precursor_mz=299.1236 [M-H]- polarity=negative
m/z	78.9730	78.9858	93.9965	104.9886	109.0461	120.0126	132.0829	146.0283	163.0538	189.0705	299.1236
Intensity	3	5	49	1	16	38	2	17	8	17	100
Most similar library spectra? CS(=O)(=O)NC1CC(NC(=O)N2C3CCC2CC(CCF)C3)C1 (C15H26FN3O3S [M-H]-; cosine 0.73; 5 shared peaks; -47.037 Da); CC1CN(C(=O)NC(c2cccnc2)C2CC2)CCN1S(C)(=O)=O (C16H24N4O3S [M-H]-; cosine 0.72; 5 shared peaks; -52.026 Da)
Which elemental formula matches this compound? C14H21FN2O2S
Peak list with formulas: 189.0705 C7H13N2O2S-; 146.0283 C5H8NO2S-; 120.0126 C3H6NO2S-; 109.0461 C7H6F-; 93.9965 CH4NO2S-
Molecular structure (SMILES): CC(Cc1ccccc1F)NC1CC(NS(C)(=O)=O)C1
Instrument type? Bruker timsTOF Pro 2
Collision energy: 20 eV
CCS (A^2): 168.7
